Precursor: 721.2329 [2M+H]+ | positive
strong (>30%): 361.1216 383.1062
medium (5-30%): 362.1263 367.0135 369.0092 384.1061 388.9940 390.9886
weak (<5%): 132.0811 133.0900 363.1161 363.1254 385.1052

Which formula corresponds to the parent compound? C18H20N2O4S. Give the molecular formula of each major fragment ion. 361.1216 C18H21N2O4S+; 133.0900 C9H11N+. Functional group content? amide; methoxy; aniline nitrogen; sulfonamide; benzene ring. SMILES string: COc1ccc(NC(C)=O)cc1S(=O)(=O)N1CCCc2ccccc21. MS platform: Bruker timsTOF Pro 2. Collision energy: 20 eV. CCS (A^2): 256.2.
